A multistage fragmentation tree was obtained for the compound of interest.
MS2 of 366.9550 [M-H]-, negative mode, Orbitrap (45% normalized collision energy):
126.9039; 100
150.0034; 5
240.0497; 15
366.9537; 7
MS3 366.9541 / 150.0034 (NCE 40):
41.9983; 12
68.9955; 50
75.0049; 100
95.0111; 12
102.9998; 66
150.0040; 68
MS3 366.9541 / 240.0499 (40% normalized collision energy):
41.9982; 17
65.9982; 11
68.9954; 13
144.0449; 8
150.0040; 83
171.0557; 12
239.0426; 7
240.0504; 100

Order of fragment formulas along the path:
C11H7F3IN2O-, minus I gives C11H7F3N2O-
Suggest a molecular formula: C11H8F3IN2O. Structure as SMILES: Cc1cc(I)ccc1-n1[nH]c(C(F)(F)F)cc1=O.
